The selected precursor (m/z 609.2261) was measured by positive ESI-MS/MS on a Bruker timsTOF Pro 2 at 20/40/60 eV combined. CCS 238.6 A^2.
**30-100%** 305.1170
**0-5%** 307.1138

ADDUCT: [2M+H]+
FORMULA: C15H17ClN4O
